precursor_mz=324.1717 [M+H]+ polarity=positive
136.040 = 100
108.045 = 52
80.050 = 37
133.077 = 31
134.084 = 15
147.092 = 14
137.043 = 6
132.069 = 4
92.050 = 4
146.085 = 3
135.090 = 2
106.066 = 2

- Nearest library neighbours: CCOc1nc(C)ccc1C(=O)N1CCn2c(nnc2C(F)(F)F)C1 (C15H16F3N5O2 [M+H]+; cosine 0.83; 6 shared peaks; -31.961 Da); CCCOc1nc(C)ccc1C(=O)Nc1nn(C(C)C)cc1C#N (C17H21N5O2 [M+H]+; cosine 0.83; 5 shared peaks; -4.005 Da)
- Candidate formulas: C12H21N9S (+1.1 ppm), C19H21N3O2 (+3.2 ppm), C14H27FNO4P (-5.4 ppm), C12H18FN9O (+8.0 ppm), C24H21N (-9.2 ppm); 27 CHNOPSFCl formulas within 10 ppm
- Based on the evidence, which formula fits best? C19H21N3O2
- MS2 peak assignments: 147.092 C9H11N2+, 136.040 C7H6NO2+, 133.077 C8H9N2+, 132.069 C8H8N2+, 108.045 C6H6NO+, 92.050 C6H6N+, 80.050 C5H6N+
- Assigned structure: Cc1ccc(C(=O)N2CCN(CC3CC3)c3ccccc32)c(=O)[nH]1
- Instrument: Bruker timsTOF Pro 2
- Which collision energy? 60 eV
